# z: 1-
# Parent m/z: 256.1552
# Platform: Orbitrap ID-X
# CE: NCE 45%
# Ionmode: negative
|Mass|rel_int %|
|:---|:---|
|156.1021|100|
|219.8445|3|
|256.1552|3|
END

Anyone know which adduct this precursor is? [M-H]-
Which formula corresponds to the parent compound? C13H23NO4
Please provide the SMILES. CC(C(=O)O)C1CCN(C(=O)OC(C)(C)C)CC1
